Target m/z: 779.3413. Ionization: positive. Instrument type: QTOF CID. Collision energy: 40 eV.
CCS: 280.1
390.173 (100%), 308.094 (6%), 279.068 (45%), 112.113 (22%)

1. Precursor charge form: [2M+H]+
2. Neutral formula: C19H21F2N5O2
3. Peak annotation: 390.173 C19H22F2N5O2+, 308.094 C16H11FN5O+, 112.113 C7H14N+
4. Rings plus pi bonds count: 11
5. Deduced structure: O=C(Nc1nc(-c2c(F)cccc2F)n[nH]1)C1CC(=O)N(C2CCCCC2)C1
